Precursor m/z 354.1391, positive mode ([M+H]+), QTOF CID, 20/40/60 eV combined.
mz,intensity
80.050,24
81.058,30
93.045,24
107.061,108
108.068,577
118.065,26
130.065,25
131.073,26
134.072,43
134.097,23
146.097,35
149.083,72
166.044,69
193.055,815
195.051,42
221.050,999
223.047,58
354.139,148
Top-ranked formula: C18H19N5OS
Which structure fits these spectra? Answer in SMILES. Cc1cc(C)n2c(SCC(=O)N3c4ccccc4CC3C)nnc2n1
